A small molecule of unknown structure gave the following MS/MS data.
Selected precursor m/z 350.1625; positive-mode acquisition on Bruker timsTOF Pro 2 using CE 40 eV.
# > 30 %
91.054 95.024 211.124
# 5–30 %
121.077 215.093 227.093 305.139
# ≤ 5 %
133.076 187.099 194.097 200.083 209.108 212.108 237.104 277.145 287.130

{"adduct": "[M+H]+", "neutral_losses": "CH3NO (formamide (or NH3 + CO)) to 305.139", "formula": "C19H19N5O2", "groups": "amide; aniline nitrogen; benzene ring; pyrazole", "smiles": "NC(=O)CN(Cc1ccccc1)c1cccc(NC(=O)c2cc[nH]n2)c1"}
